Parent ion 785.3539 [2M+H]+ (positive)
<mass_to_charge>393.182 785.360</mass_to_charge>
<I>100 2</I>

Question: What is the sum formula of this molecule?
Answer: C23H24N2O4
Question: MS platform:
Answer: Bruker timsTOF Pro 2
Question: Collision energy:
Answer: 20 eV
Question: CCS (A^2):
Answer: 280.1
